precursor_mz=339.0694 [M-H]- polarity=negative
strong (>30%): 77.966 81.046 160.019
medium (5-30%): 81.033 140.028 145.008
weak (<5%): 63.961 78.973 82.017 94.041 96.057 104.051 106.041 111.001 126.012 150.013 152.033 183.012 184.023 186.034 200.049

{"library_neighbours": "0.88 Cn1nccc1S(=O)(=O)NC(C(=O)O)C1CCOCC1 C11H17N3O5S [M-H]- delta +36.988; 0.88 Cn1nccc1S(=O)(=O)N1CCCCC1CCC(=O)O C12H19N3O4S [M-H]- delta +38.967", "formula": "C14H17ClN4O2S", "fragments": "160.019 C4H6N3O2S-, 145.008 C4H5N2O2S-, 140.028 C7H7ClN-, 111.001 C6H4Cl-, 81.046 C4H5N2-, 78.973 HNO2S-, 77.966 NO2S-", "rdbe": "8", "groups": "aniline nitrogen; sulfonamide; benzene ring; pyrrolidine; pyrazole; aryl chloride", "smiles": "Cn1nccc1S(=O)(=O)NC1CCN(c2ccc(Cl)cc2)C1", "instrument": "Bruker timsTOF Pro 2", "collision_energy": "60 eV", "ccs": "178.1"}
